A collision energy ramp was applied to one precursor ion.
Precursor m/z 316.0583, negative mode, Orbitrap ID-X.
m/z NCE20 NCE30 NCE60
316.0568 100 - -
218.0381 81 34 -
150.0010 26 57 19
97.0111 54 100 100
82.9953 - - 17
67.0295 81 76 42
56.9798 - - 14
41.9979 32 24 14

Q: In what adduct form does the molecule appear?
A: [M-H]-
Q: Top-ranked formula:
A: C15H15N3OS2
Q: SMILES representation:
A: c1ccn(C(CNC(=O)c2cc(C)cs2)c2ccsc2)n1
